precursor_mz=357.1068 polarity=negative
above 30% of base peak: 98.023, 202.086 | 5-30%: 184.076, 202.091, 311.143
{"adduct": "[M-H]-", "candidate_formulas": "C16H17F3N2O4 (+0.1 ppm), C10H24ClN6O2PS (+9.3 ppm), C15H19FN2O7 (-9.9 ppm); 102 CHNOPSFCl formulas within 10 ppm", "formula": "C16H17F3N2O4", "fragments": "184.076 C12H10NO-, 98.023 C2H3F3N-", "smiles": "O=C(O)c1cccc(CCNC(=O)C2CC(=O)N(CC(F)(F)F)C2)c1", "instrument": "Bruker timsTOF Pro 2", "collision_energy": "40 eV", "ccs": "197.1"}
